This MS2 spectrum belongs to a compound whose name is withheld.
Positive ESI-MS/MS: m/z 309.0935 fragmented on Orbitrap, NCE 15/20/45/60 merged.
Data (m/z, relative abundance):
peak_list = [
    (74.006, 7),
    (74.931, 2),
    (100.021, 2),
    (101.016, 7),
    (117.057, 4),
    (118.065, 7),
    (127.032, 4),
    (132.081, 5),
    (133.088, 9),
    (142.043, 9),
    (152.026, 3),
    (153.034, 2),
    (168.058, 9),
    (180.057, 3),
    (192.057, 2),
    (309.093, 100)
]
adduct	[M+H]+
neutral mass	308.0862
precursor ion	C14H18ClN4S+
fragments	168.058 C9H11ClN+; 142.043 C5H8N3S+; 133.088 C9H11N+
formula	C14H17ClN4S
rdbe	8
groups	aniline nitrogen; benzene ring; piperazine; aryl chloride
smiles	Cc1nsc(N2CCN(c3cc(Cl)ccc3C)CC2)n1
name	1-(5-chloro-2-methylphenyl)-4-(3-methyl-1,2,4-thiadiazol-5-yl)piperazine
